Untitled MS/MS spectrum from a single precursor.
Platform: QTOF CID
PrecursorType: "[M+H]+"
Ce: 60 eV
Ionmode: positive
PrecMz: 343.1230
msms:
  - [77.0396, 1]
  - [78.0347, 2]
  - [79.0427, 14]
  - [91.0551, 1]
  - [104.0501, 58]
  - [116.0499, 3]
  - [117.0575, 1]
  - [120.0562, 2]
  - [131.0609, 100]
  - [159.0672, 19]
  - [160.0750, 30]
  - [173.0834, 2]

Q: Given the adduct [M+H]+, what is the neutral mass? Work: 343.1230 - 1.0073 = 342.1157 Da.
Taking C17H18N4O2S from the 79 candidates at 10 ppm (+2.0 ppm error, RDBE 11).
The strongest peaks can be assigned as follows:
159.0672 C8H7N4+, loss of C9H12O2S
79.0427 C5H5N+, loss of C12H14N3O2S
Portions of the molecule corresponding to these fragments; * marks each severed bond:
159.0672 *Nc1cc(-c2cccnc2)n[nH]1
79.0427 *c1cccnc1
Compound: c1ncccc1-c1cc(NS(=O)(=O)CC(C)c2ccccc2)[nH]n1; Formula: C17H18N4O2S
Stereochemistry: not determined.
